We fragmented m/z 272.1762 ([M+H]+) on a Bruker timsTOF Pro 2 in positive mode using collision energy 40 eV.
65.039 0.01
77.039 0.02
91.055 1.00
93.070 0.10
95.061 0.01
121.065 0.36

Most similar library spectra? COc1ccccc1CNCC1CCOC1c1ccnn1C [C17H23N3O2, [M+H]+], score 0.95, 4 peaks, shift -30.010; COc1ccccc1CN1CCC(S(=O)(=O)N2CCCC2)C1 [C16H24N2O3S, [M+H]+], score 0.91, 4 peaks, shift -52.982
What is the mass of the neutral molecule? 271.1685
Provide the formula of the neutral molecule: C16H21N3O
Diagnostic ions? 91.055 = benzyl/tropylium
Structure, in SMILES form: COc1ccccc1CN1CCC(c2ccn[nH]2)CC1
